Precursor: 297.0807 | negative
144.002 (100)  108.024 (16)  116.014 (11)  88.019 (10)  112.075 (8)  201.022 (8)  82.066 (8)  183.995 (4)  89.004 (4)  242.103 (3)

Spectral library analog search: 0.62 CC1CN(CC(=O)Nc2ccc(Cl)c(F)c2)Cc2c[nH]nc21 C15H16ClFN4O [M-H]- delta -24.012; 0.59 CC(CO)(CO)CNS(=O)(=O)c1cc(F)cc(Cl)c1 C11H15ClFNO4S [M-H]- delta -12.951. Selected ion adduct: [M-H]-. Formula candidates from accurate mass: C10H14F4N4S (+1.5 ppm), C14H16ClFN2O2 (-1.5 ppm), C9H13F3N4O4 (-3.1 ppm); 46 CHNOPSFCl formulas within 10 ppm. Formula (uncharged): C14H16ClFN2O2. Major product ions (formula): 144.002 C6H4ClFN-; 116.014 C7H2NO-; 108.024 C6H3FN-; 88.019 C6H2N-; 82.066 C5H8N-. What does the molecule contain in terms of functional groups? amide; lactam; benzene ring; aryl fluoride; aryl chloride. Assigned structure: O=C(CN1CCCCCC1=O)Nc1ccc(F)c(Cl)c1. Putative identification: N-(3-chloro-4-fluorophenyl)-2-(2-oxoazepan-1-yl)acetamide. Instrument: Bruker timsTOF Pro 2. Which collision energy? 60 eV. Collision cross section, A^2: 170.0.
